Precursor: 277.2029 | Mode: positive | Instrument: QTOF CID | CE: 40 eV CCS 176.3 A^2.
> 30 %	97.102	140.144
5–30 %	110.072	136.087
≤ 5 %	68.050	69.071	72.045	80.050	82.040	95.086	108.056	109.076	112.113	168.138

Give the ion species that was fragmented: [M+H]+. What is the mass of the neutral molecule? 276.1950. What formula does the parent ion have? C15H25N4O+. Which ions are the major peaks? 140.144 C9H18N+, 136.087 C7H10N3+, 97.102 C7H13+. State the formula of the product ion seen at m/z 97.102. C7H13+. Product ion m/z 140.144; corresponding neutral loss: C6H7N3O. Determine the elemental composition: C15H24N4O. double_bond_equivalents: 6. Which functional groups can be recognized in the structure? amide. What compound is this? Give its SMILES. CC(C(=O)NCC1CCCCC1)n1cc(C2CC2)nn1.
